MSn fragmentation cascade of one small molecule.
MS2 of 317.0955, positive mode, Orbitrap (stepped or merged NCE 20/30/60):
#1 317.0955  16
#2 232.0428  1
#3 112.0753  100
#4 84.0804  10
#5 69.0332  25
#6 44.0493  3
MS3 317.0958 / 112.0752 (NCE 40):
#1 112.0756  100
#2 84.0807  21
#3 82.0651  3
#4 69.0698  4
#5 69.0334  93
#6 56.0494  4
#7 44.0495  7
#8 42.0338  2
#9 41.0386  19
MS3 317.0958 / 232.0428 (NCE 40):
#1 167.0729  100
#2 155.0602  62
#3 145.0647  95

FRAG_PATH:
C16H17N2O3S+, minus C10H7NO2S gives C6H10NO+
C16H17N2O3S+, minus C4H7NO gives C12H10NO2S+
- What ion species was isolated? [M+H]+
- Formula: C16H16N2O3S
- SMILES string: O=C1CCCN1CCN1c2cccc3cccc(c23)S1(=O)=O
